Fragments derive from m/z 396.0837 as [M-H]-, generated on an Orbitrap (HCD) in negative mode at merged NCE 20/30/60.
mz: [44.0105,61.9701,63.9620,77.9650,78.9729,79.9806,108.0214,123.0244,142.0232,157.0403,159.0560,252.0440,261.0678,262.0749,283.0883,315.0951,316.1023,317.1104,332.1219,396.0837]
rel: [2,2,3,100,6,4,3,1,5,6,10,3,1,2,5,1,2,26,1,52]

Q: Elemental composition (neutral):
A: C17H17F2N3O4S
Q: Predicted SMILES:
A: COc1ccc(C(F)(F)C(=O)Nc2ccc3c(c2)N(S(N)(=O)=O)CC3)cc1
